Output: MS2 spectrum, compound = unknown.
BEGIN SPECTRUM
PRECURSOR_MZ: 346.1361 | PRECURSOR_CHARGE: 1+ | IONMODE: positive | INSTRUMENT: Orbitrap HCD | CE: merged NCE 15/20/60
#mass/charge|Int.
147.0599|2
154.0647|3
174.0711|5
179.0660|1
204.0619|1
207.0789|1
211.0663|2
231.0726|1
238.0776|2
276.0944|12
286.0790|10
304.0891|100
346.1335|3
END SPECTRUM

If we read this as [M+H]+, the neutral should be 346.1361 - 1.0073 = 345.1288 Da.
formula_candidates=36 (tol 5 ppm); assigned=C18H17F2N3O2; error=-0.2 ppm; rdbe=11
Observed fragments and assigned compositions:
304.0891 C15H12F2N3O2+, loss of propene (C3H6)
286.0790 C15H10F2N3O+, loss of C3H8O
276.0944 C14H12F2N3O+, loss of C4H6O
Proposed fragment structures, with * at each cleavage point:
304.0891 *OC(=O)c1cnn2c(C(F)F)cc(-c3ccc(C)cc3)nc12
286.0790 *C(=O)c1cnn2c(C(F)F)cc(-c3ccc(C)cc3)nc12
Output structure Cc1ccc(-c2cc(C(F)F)n3ncc(C(=O)OC(C)C)c3n2)cc1, formula C18H17F2N3O2.
